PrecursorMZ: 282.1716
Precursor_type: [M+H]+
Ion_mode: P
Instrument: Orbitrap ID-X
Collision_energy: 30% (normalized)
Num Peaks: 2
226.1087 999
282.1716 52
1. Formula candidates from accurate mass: C16H19N5 (+1.0 ppm), C12H24FNO5 (+1.7 ppm), C13H20FN5O (-3.1 ppm), C8H23N7O2S (+3.3 ppm); 5 CHNOPSFCl formulas within 5 ppm
2. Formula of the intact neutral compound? C16H19N5
3. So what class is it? Pyrazoles
4. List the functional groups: benzene ring; pyrazole; pyrimidine
5. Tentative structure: Cc1ccc(-c2nn(C(C)(C)C)c3ncnc(N)c23)cc1
